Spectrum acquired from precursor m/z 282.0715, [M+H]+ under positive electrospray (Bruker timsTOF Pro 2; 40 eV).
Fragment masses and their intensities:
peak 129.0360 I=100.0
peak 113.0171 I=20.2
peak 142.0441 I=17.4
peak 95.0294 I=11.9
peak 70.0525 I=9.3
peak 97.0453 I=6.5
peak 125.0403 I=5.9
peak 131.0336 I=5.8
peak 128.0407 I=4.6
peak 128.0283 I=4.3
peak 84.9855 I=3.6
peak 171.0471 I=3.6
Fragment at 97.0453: C6H6F+. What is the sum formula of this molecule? C12H12FN3O2S. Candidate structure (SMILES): CCc1nnc(NC(=O)COc2ccc(F)cc2)s1. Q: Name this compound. N-(5-ethyl-1,3,4-thiadiazol-2-yl)-2-(4-fluorophenoxy)acetamide.
